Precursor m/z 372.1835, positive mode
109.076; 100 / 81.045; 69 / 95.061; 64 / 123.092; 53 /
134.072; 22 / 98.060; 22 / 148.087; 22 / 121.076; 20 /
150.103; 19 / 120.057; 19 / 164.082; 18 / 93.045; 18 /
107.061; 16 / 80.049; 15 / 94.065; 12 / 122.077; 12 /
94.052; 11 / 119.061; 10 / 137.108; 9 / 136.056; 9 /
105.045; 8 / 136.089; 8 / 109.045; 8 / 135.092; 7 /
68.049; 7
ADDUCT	[M+H]+
FORMULA	C19H22FN5O2
PRECURSOR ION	C19H23FN5O2+
SMILES	CCn1cc(C2CN(Cc3nc(-c4ccc(F)c(C)c4)no3)CCO2)cn1
INSTRUMENT	Bruker timsTOF Pro 2
COLLISION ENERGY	60 eV
CCS	189.8
